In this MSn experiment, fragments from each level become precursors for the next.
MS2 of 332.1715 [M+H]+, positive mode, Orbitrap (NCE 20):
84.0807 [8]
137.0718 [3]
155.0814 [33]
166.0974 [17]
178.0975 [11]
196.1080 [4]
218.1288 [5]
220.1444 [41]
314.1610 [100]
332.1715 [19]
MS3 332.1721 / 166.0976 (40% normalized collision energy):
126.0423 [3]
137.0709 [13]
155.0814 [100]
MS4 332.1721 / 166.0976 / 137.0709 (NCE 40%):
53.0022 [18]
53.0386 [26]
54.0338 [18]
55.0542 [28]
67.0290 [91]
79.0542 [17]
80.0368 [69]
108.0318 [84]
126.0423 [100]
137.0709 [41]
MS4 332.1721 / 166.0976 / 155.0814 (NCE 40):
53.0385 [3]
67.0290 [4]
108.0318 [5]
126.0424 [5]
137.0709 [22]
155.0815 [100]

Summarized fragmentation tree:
C16H22N5O3+, minus C8H10N2O2 gives C8H12N3O+, minus CH3N gives C7H9N2O+
Anyone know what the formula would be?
C16H21N5O3
Identify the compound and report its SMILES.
CCCc1cc(C(=O)N2CCC(n3cc(C(=O)O)cn3)CC2)n[nH]1
